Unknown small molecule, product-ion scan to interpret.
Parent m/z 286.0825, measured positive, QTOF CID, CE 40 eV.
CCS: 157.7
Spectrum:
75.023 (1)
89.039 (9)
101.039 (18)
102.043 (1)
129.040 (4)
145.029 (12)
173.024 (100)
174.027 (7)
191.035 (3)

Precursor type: [M+H]+
neutral_monoisotopic_mass: 285.0750
Which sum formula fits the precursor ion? C14H12N3O4+
Which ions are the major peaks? 173.024 C10H5O3+; 145.029 C9H5O2+; 101.039 C8H5+
Deduce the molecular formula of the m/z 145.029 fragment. C9H5O2+
Which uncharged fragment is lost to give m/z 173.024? C4H7N3O
Which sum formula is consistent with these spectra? C14H11N3O4
RDBE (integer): 11
Annotated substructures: amide; benzene ring
Output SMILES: CCc1nonc1NC(=O)c1cc2ccccc2oc1=O
